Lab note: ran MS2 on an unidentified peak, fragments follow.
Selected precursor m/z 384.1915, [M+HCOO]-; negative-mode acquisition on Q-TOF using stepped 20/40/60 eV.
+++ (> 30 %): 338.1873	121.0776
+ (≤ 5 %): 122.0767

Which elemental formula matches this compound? C20H25N3O2
Compound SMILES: Cc1ccc(NC(=O)NCC2CCCOC2c2ccccc2)c(C)n1
